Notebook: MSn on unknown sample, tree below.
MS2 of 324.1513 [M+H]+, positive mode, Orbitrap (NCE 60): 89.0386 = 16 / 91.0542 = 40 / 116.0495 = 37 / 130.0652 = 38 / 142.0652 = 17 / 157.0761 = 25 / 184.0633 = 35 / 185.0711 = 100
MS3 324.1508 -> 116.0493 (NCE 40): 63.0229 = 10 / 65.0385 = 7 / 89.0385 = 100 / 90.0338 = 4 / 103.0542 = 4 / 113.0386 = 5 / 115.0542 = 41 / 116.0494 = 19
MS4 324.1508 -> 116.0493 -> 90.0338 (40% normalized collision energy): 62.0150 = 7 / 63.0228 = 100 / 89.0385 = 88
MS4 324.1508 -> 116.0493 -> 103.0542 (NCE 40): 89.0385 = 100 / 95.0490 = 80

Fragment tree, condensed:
C19H19FN3O+ -(C11H13FN2O)-> C8H6N+ -(C2H2)-> C6H4N+
- Write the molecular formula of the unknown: C19H18FN3O
- What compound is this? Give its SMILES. Fc1ccccc1CCNCc1cccc(Oc2ncccn2)c1
- Best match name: 2-(2-fluorophenyl)-N-[3-(pyrimidin-2-yloxy)benzyl]ethanamine
